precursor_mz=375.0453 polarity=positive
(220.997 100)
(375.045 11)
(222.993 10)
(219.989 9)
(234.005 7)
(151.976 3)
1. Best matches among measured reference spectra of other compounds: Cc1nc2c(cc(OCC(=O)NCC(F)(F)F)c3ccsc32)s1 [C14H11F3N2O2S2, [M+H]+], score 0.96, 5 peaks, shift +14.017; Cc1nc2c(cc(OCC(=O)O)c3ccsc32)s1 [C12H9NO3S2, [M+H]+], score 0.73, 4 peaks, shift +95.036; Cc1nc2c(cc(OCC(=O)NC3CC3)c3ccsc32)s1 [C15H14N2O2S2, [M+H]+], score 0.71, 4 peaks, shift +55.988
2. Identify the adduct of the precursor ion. [M+H]+
3. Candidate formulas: C15H13F3N2O2S2 (+2.6 ppm), C13H10F3N4O4P (-3.1 ppm), C16H12FN4O2PS (-6.0 ppm), C20H13F3S2 (-8.2 ppm), C22H11ClO4 (+9.2 ppm); 197 CHNOPSFCl formulas within 10 ppm
4. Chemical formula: C15H13F3N2O2S2
5. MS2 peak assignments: 234.005 C11H8NOS2+, 219.989 C10H6NOS2+
6. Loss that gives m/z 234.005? C4H6F3NO
7. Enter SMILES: Cc1nc2c(cc(OCC(=O)N(C)CC(F)(F)F)c3ccsc32)s1
8. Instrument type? Bruker timsTOF Pro 2
9. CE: 40 eV
10. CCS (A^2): 179.5
